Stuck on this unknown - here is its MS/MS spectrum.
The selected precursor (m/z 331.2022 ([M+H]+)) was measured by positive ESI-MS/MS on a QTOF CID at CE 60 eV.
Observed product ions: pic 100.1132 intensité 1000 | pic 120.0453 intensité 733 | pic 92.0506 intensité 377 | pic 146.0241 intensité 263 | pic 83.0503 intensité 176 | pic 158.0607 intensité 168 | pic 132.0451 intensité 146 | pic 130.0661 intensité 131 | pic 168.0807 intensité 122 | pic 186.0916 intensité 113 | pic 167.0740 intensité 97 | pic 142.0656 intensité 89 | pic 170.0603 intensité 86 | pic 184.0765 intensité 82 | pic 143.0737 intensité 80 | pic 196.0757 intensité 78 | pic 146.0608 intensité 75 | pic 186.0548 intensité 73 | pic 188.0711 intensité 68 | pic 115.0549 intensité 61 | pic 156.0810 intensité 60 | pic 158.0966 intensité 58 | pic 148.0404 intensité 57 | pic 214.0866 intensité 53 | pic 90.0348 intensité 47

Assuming [M+H]+, what neutral mass results? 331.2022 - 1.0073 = 330.1949 Da.
Exam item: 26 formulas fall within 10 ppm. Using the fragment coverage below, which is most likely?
C19H26N2O3 +1.8 ppm, 98%
C13H27N6O2P +4.9 ppm, 68%
C15H22N8O +9.9 ppm, 99%
Fragment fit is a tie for C19H26N2O3 and C15H22N8O. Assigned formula C19H26N2O3 (+1.8 ppm, RDBE 8).
Product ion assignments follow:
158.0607 C10H8NO+, loss of C9H19NO2
146.0241 C8H4NO2+, loss of C11H23NO
132.0451 C8H6NO+, loss of C11H21NO2
120.0453 C7H6NO+, loss of C12H21NO2
100.1132 C6H14N+, loss of C13H13NO3
92.0506 C6H6N+, loss of C13H21NO3
83.0503 C5H7O+, loss of C14H20N2O2
Record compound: N-[2-(4-methylpiperidine-1-carbonyl)phenyl]oxane-4-carboxamide [C19H26N2O3] CC1CCN(C(=O)c2ccccc2NC(=O)C2CCOCC2)CC1
